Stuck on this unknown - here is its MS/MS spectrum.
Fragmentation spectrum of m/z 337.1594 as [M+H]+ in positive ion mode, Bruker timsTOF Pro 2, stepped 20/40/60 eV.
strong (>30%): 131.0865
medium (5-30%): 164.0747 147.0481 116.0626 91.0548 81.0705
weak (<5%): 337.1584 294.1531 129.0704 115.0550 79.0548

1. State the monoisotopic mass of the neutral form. 336.1508
2. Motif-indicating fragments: 91.0548 = benzyl/tropylium
3. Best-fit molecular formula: C17H24N2O3S
4. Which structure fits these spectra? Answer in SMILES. O=C(NCc1ccc2c(c1)CCC2)NCC1CCS(=O)(=O)CC1
